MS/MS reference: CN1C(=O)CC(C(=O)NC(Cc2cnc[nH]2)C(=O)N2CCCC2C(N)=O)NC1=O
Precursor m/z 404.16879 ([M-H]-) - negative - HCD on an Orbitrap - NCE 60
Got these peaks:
41.99807; 36 <CNO-> | 66.03443; 5 <C4H4N-> | 67.02965; 20 <C3H3N2-> | 81.04533; 23 <C4H5N2-> | 108.05631; 78 <C5H6N3-> | 109.04034; 10 <C5H5N2O-> | 112.04008; 5 <C5H6NO2-> | 113.07169; 100 <C5H9N2O-> | 118.04076; 5 <C6H4N3-> | 123.05596; 12 <C6H7N2O-> | 135.06731; 11 <C6H7N4-> | 136.05125; 24 <C6H6N3O-> | 152.08256; 33 <C7H10N3O-> | 153.06638; 11 <C7H9N2O2-> | 167.04576; 21 <C7H7N2O3-> | 205.10916; 10 <C10H13N4O->.
